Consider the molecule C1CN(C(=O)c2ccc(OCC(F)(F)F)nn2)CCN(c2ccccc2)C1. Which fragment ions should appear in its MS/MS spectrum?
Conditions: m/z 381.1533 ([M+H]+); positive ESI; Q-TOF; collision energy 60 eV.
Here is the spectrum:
mz,intensity,formula
248.0649,10,C9H9F3N3O2+
205.0266,58,
204.0385,15,C7H5F3N3O+
195.0387,12,
179.0439,14,C6H6F3N2O+
177.0278,100,C6H4F3N2O+
132.0815,10,
117.0580,11,
106.0660,55,
95.0243,24,C4H3N2O+
94.0166,17,C4H2N2O+
77.0390,8,C6H5+
